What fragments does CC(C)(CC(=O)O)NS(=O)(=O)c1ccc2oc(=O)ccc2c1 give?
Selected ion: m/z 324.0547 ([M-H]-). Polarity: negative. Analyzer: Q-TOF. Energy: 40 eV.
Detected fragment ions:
over 30%: [224.003 [C9H6NO4S-]]
5 to 30%: [160.040 117.034 [C8H5O-] 133.029]
up to 5%: [161.024 77.965 [NO2S-] 105.034]
